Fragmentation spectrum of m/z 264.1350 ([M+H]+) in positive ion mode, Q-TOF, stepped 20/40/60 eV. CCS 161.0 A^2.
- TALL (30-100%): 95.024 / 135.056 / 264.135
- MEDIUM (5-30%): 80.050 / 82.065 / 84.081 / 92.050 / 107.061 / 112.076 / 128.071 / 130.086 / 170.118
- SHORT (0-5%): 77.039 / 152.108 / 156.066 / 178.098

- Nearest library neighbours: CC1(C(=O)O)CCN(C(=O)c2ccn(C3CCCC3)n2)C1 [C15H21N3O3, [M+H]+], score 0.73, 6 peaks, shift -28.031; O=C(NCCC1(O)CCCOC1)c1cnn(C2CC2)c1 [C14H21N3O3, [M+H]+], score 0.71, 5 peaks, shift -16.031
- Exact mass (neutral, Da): 263.1270
- What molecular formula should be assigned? C13H17N3O3
- What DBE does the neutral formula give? 7
- Predicted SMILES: O=C(O)C1CCN(C(=O)c2ccnn2C2CC2)CC1
- Library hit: 1-(1-cyclopropyl-1H-pyrazole-5-carbonyl)piperidine-4-carboxylic acid
